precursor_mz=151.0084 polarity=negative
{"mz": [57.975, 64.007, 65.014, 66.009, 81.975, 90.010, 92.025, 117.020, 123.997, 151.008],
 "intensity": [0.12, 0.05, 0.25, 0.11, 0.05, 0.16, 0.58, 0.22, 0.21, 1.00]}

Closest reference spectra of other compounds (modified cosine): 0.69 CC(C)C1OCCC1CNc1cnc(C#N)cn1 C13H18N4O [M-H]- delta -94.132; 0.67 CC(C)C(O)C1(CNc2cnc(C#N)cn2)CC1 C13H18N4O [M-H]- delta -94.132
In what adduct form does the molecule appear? [M-H]-
What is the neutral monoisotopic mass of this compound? 152.0157
Based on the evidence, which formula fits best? C5H4N4S
Major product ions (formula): 117.020 C5HN4-
Chemotaxonomic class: Purines and purine derivatives
Key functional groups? thiol, imidazole, pyrimidine
Canonical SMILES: Sc1ncnc2nc[nH]c12
Best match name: mercaptopurine
MS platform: Orbitrap ID-X, MSn scans merged into one pseudo-MS2
Which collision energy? merged NCE 20/40/45/60
